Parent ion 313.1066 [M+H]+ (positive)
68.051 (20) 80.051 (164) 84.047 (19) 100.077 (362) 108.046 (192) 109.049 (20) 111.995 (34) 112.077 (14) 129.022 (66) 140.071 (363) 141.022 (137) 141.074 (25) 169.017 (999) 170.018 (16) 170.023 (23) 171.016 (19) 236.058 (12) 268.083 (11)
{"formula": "C13H17ClN4O3", "groups": "amide, methoxy, tertiary amine, pyridine, pyrrolidine, aryl chloride", "smiles": "C(N)(=O)C1CC(OC)CN1CC(=O)Nc1ccc(Cl)cn1", "instrument": "Bruker timsTOF Pro 2", "collision_energy": "40 eV", "ccs": "167.9"}
